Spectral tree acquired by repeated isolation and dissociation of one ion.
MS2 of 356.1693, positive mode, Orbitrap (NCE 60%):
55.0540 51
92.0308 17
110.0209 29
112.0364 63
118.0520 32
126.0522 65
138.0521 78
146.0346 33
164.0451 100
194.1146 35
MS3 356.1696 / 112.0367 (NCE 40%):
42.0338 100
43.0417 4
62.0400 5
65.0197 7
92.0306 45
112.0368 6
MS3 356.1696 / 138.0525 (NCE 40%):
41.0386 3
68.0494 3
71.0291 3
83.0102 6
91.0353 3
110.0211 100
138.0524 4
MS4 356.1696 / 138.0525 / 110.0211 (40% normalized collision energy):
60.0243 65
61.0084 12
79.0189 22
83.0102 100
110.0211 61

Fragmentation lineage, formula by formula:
C16H21F3N5O+, minus C13H16N4O gives C3H5F3N+
C16H21F3N5O+, minus C11H14N4O gives C5H7F3N+, minus C2H4 gives C3H3F3N+
- Ion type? [M+H]+
- State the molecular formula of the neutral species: C16H20F3N5O
- Which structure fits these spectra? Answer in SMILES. CC(NC(=O)c1cc2ncccn2n1)C1CCN(CC(F)(F)F)CC1
